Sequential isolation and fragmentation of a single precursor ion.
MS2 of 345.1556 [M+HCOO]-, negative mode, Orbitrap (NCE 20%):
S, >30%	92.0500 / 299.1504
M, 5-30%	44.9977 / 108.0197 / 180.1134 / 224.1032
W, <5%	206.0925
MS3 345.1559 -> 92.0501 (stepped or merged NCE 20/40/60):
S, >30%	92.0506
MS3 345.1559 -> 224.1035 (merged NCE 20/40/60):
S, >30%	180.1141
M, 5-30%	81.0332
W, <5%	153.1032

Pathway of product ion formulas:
C17H21N4O4- -(C11H15N3O4)-> C6H6N-
FORMULA	C16H20N4O2
SMILES	O=C(Nc1ccccc1)Nc1cnn(CC2CCOCC2)c1
